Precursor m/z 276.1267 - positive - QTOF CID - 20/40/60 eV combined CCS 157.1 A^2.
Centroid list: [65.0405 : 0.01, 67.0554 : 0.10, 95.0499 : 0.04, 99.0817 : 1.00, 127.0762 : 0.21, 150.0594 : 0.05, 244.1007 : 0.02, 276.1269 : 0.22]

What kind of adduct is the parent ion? [M+H]+
Dominant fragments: 150.0594 C5H12NO2S+; 127.0762 C7H11O2+; 99.0817 C6H11O+; 95.0499 C6H7O+; 67.0554 C5H7+
Label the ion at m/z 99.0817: C6H11O+
Going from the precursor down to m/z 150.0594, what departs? C7H10O2
Elemental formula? C12H21NO4S
Sum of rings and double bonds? 3
Which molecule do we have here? 4-[1-(methoxymethyl)cyclobutanecarbonyl]-1lambda6,4-thiazepane-1,1-dione
What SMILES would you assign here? COCC1(C(=O)N2CCCS(=O)(=O)CC2)CCC1
